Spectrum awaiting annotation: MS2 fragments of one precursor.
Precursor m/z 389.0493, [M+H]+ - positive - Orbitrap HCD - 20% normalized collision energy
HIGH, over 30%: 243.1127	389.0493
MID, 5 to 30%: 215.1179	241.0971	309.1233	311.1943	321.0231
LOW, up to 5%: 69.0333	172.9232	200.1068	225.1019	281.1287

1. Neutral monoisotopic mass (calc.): 388.0423
2. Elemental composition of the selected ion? C18H18BrN2O3+
3. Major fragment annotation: 321.0231 C14H14BrN2O2+; 243.1127 C14H15N2O2+; 241.0971 C14H13N2O2+
4. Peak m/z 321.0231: C14H14BrN2O2+
5. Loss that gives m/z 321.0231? C4H4O
6. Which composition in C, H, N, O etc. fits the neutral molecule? C18H17BrN2O3
7. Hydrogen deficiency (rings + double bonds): 11
8. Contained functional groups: amide, benzene ring, furan, aryl bromide
9. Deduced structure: O=C(Nc1ccc2c(c1)N(C(=O)C1CC1)CCC2)c1ccc(Br)o1
